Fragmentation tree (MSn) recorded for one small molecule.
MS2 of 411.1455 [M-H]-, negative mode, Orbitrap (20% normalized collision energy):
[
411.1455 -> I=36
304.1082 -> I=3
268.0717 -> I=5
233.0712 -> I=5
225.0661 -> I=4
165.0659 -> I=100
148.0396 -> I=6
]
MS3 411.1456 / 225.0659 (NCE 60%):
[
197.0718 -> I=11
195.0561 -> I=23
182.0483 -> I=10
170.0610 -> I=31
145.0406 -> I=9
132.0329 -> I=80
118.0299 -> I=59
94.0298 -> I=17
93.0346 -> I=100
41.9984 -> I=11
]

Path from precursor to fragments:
C24H19N4O3-, minus C11H10N2O gives C13H9N2O2-
- Formula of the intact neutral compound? C24H20N4O3
- What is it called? N-[2-(1H-indol-3-yl)ethyl]-2-(5-oxopyrido[2,3-b][1,5]benzoxazepin-6(5H)-yl)acetamide
- Structure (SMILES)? O=C(CN1C(=O)c2cccnc2Oc2ccccc21)NCCc1c[nH]c2ccccc12
